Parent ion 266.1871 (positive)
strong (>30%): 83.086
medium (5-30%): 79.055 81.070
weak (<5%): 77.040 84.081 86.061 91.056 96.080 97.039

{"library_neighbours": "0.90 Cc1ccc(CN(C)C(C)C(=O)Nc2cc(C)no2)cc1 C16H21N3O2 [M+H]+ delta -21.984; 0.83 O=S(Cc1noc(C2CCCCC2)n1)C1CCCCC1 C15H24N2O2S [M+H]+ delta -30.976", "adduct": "[M+H]+", "candidate_formulas": "C7H23N9S (+0.4 ppm), C11H24FN3O3 (-1.3 ppm), C14H23N3O2 (+3.0 ppm), C11H27N3O2S (-9.7 ppm); 8 CHNOPSFCl formulas within 10 ppm", "formula": "C14H23N3O2", "fragments": "86.061 C4H8NO+; 83.086 C6H11+; 81.070 C6H9+; 79.055 C6H7+; 77.040 C6H5+", "smiles": "CCc1onc(C)c1NC(=O)N(C)CC1CCCC1", "instrument": "Bruker timsTOF Pro 2", "collision_energy": "60 eV", "ccs": "164.5"}
